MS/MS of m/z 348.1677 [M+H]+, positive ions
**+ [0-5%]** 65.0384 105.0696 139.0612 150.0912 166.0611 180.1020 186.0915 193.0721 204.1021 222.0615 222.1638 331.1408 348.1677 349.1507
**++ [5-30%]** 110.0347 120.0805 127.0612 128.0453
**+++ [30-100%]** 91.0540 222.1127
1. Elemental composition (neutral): C16H21N5O4
2. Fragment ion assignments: 222.1127 C12H16NO3+, 127.0612 C4H7N4O+, 120.0805 C8H10N+, 110.0347 C4H4N3O+, 91.0540 C7H7+
3. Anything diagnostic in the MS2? 91.0540 = benzyl/tropylium
4. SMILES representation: NC(=O)c1ncn(C2OC(CNCc3ccccc3)C(O)C2O)c1N
5. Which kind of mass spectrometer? Orbitrap ID-X
6. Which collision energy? merged NCE 15/20/60
